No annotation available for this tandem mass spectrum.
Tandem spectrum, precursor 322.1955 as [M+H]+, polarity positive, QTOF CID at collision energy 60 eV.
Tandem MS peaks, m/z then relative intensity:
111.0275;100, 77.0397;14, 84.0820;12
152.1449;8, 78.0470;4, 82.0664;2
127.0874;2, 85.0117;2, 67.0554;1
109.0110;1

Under [M+H]+, neutral M equals 322.1955 - 1.0073 = 321.1882 Da.
19 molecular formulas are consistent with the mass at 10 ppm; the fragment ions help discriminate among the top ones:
C14H28FN3O2S -1.3 ppm, 99%
C17H27N3OS +2.3 ppm, 100%
C10H24FN9S +7.1 ppm, 99%
Equally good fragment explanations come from C17H27N3OS and C10H24FN9S. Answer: C17H27N3OS, with +2.3 ppm error and RDBE 6.
Fragment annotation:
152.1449 C10H18N+, loss of C7H10N2OS
111.0275 C6H7S+, loss of C11H21N3O
84.0820 C5H10N+, loss of C12H18N2OS; tetrahydropyridinium (piperidine type)
78.0470 C6H6+, loss of C11H22N3OS
77.0397 C6H5+, loss of C11H23N3OS
Compound: N(C(=O)NC1CCN(C2CCCC2)CC1)C(C)c1cccs1; Formula: C17H27N3OS
